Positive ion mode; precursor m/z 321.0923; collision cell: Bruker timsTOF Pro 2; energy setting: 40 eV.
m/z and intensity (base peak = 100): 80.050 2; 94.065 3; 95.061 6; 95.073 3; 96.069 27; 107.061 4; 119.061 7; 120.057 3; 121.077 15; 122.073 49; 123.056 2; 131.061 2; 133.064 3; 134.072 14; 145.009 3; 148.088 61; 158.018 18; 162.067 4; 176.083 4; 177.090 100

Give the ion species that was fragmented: [M+H]+
Monoisotopic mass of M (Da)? 320.0840
Candidate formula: C15H14ClFN4O
Which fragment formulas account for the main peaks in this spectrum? 176.083 C9H10N3O+; 158.018 C7H6ClFN+; 96.069 C5H8N2+; 95.061 C5H7N2+
Inferred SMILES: Cn1ncc(-c2cc(CNc3c(F)cccc3Cl)on2)c1C
